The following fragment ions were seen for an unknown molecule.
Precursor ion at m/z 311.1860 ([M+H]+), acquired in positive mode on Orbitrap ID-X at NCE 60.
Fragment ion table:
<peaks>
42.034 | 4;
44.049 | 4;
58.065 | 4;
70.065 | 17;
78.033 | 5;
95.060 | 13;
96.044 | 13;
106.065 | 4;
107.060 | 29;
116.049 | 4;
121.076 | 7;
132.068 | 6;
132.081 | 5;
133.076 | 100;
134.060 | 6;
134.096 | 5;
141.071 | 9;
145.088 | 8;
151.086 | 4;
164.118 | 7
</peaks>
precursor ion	C18H23N4O+
formula	C18H22N4O
groups	aniline nitrogen; urea; benzene ring; pyridine
name	1-(3,4-dimethylphenyl)-3-methyl-3-[1-(pyridin-2-yl)azetidin-3-yl]urea
smiles	c1(NC(=O)N(C)C2CN(c3ccccn3)C2)ccc(C)c(C)c1
